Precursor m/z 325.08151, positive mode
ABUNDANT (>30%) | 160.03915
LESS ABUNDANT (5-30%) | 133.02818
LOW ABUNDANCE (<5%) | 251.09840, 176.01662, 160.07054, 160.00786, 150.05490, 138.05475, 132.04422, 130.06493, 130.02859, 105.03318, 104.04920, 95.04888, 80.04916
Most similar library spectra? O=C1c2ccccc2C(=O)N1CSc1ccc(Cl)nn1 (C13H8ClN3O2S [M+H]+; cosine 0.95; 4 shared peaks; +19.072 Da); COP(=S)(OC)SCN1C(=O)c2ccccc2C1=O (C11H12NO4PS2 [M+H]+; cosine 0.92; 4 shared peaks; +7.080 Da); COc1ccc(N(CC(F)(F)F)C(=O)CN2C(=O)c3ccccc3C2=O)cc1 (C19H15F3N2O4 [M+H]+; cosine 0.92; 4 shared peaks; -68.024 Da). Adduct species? [M+H]+. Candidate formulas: C9H13F5N2O5 (-0.7 ppm), C17H12N2O5 (-1.2 ppm), C12H21ClN2O2S2 (+2.9 ppm), C10H9FN8O4 (+3.6 ppm), C17H15ClF2O2 (+4.2 ppm); 42 CHNOPSFCl formulas within 5 ppm. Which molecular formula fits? C17H12N2O5. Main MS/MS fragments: 160.03915 C9H6NO2+; 133.02818 C8H5O2+. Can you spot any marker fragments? 105.03318 = benzoyl. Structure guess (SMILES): O=C(CN1C(=O)c2ccccc2C1=O)Nc1ccc2c(c1)OCO2. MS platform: Orbitrap ID-X. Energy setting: NCE 60%.
